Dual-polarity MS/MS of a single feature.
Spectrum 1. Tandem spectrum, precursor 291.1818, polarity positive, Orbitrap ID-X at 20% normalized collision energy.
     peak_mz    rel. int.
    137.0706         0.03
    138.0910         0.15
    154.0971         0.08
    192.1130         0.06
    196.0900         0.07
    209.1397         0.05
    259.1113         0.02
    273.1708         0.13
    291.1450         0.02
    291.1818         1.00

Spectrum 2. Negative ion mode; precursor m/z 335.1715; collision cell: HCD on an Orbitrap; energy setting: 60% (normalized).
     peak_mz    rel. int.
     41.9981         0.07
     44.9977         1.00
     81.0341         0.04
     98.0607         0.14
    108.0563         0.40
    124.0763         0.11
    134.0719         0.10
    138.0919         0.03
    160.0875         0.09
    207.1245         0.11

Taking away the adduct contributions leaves 290.1745 from 291.1818 as [M+H]+; 290.1733 from 335.1715 as [M+HCOO]-.
formula: C15H22N4O2
fragments: from the [M+HCOO]- precursor, 207.1245 C10H15N4O-, 134.0719 C7H8N3-, 124.0763 C7H10NO-, 108.0563 C5H6N3-, 98.0607 C5H8NO-
smiles: Cc1nccc(NC2COCCC2NC(=O)C2CC2C)n1
name: 2-methyl-N-[(3S,4S)-3-[(2-methylpyrimidin-4-yl)amino]oxan-4-yl]cyclopropane-1-carboxamide
